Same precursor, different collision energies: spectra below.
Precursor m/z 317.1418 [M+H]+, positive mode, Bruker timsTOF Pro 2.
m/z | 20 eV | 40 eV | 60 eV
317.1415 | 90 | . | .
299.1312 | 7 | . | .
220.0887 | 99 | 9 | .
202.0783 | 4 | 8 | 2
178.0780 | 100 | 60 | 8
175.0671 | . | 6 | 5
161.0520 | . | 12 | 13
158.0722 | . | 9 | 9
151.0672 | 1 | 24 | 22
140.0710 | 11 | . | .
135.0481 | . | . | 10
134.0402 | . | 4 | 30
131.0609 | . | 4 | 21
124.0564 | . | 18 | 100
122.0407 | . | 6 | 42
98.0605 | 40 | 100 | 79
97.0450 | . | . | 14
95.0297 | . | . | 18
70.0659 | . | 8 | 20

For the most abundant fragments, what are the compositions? 220.0887 C11H11FN3O+; 178.0780 C9H9FN3+; 161.0520 C9H6FN2+; 140.0710 C7H10NO2+; 98.0605 C5H8NO+; 97.0450 C6H6F+; 95.0297 C6H4F+; 70.0659 C4H8N+
Formula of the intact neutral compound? C16H17FN4O2
Best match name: N-[1-(2-fluorophenyl)-1H-pyrazol-4-yl]-2-(6-oxopiperidin-2-yl)acetamide
Resolved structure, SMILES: O=C(CC1CCCC(=O)N1)Nc1cnn(-c2ccccc2F)c1
